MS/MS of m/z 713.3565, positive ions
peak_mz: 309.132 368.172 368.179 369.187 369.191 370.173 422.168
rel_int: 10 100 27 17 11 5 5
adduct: [2M+Na]+
neutral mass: 345.1841
formula: C22H23N3O
instrument: Bruker timsTOF Pro 2
collision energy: 20 eV
ccs: 261.8
